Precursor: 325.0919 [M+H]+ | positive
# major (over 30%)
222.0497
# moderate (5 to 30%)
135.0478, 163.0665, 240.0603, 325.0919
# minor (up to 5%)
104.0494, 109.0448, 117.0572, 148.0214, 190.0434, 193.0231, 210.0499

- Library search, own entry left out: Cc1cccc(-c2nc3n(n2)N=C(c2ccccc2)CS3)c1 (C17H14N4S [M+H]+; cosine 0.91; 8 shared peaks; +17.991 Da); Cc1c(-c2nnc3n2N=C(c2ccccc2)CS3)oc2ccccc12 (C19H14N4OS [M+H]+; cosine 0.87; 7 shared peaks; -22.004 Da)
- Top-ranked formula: C17H13FN4S
- What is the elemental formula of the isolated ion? C17H14FN4S+
- Product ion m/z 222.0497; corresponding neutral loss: C7H5N
- Is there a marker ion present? 109.0448 = fluorobenzyl
- Identity: 2-(4-fluorobenzyl)-6-phenyl-7H-[1,2,4]triazolo[5,1-b][1,3,4]thiadiazine
- Structure, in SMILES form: c1(F)ccc(Cc2nc3n(n2)N=C(c2ccccc2)CS3)cc1
- Which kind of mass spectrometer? Orbitrap ID-X
- Collision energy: 30% (normalized)
